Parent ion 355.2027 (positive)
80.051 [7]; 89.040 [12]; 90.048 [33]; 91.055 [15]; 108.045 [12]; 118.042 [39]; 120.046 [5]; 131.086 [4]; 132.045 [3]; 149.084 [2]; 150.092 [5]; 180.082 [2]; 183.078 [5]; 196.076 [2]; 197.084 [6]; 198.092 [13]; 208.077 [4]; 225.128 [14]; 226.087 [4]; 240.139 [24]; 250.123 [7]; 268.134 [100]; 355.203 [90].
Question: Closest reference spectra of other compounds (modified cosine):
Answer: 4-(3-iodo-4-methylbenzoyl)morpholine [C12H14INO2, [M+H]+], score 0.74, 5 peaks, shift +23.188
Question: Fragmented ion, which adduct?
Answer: [M+H]+
Question: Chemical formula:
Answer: C21H26N2O3
Question: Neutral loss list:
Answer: C4H9NO (morpholine) to 268.134
Question: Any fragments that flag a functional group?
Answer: 91.055 = benzyl/tropylium
Question: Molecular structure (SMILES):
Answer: CCCOc1ccccc1NC(=O)c1ccc(CN2CCOCC2)cc1
Question: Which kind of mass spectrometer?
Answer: Bruker timsTOF Pro 2
Question: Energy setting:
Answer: stepped 20/40/60 eV
Question: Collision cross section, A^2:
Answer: 201.4
